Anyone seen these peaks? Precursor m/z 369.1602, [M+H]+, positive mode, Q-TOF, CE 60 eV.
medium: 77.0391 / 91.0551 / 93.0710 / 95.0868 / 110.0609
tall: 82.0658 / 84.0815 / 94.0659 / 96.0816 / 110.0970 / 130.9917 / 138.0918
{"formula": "C16H24N4O4S", "fragments": "130.9917 C3H3N2O2S+; 110.0970 C7H12N+; 96.0816 C6H10N+; 94.0659 C6H8N+; 82.0658 C5H8N+", "smiles": "O=C1CCC(NS(=O)(=O)c2cnn(C3CCOCC3)c2)C2(CCC2)N1"}
